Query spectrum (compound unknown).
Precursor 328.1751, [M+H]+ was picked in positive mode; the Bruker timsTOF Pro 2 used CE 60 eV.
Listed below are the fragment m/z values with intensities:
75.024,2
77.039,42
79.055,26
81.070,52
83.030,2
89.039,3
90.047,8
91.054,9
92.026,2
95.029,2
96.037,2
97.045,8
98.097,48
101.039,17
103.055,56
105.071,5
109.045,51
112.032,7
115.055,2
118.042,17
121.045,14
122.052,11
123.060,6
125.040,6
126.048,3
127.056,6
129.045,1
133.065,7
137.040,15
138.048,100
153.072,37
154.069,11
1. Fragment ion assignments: 138.048 C8H7FO+, 109.045 C7H6F+, 103.055 C8H7+, 98.097 C6H12N+, 81.070 C6H9+
2. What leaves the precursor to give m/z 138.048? C9H20NOS
3. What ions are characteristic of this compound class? 109.045 = fluorobenzyl; 77.039 = phenyl
4. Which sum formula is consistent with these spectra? C17H26FNO2S
5. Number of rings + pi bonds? 5
6. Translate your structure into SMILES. CCS(=O)C1CCCCC1NC(C)c1ccc(F)c(OC)c1
